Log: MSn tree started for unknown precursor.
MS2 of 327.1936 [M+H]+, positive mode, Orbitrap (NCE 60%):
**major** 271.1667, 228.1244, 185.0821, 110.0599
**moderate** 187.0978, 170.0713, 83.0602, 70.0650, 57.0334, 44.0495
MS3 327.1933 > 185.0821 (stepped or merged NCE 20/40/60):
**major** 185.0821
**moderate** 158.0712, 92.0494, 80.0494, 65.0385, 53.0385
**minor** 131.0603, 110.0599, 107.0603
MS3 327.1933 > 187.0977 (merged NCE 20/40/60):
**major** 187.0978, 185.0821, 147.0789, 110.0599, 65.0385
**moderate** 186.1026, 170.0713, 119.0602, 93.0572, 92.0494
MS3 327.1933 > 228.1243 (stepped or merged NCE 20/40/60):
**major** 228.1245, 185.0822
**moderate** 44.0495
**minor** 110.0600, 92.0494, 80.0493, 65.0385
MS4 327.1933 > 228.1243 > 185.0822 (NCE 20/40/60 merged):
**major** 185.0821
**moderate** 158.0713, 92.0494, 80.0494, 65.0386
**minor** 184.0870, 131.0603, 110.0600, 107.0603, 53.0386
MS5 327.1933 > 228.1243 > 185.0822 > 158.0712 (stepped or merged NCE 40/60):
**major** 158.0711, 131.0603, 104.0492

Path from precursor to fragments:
C17H23N6O+ -(C7H14N2O)-> C10H9N4+
C17H23N6O+ -(C7H12N2O)-> C10H11N4+
C17H23N6O+ -(C5H9NO)-> C12H14N5+ -(C2H5N)-> C10H9N4+ -(CHN)-> C9H8N3+
1. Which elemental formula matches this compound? C17H22N6O
2. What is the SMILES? CCC(=O)N1CCN(c2ccc(Nc3cccc(C)n3)nn2)CC1
